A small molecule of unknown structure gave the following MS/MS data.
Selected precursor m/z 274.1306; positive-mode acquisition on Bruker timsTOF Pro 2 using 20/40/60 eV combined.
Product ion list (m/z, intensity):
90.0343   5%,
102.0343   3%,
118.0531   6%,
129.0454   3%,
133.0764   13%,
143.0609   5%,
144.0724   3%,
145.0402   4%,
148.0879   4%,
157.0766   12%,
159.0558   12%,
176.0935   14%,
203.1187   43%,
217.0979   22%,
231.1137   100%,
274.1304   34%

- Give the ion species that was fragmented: [M+H]+
- Based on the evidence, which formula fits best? C13H15N5O2
- Which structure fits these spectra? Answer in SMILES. Cn1nnnc1-c1cccc(NC(=O)C2CCCO2)c1
